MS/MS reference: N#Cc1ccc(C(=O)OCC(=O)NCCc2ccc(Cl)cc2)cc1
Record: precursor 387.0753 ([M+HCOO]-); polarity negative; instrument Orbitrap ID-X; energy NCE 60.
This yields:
44.9976: 21.0 CHO2- / 102.0343: 100.0 C7H4N- / 146.0239: 27.0
